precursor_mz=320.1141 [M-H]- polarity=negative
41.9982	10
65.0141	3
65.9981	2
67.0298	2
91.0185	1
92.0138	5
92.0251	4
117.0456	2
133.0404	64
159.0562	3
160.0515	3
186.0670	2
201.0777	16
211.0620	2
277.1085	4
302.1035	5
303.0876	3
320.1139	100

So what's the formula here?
C17H15N5O2
Fragment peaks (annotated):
201.0777 C10H9N4O-, 133.0404 C7H5N2O-, 41.9982 CNO-
Based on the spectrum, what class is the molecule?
Benzoic acids and derivatives
Connectivity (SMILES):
NC(=O)c1ccccc1Nc1ccnc(Nc2cccc(O)c2)n1
Instrument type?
Orbitrap ID-X
CE:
stepped or merged NCE 20/45/60
